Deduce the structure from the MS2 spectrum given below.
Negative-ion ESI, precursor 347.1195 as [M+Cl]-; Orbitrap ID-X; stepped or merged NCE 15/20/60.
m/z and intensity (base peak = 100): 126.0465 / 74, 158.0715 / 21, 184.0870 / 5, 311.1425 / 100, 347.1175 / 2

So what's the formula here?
C16H17FN6
Assigned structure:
C1CN(c2ncnc(C)c2F)CCN1c1nc2ccccc2[nH]1
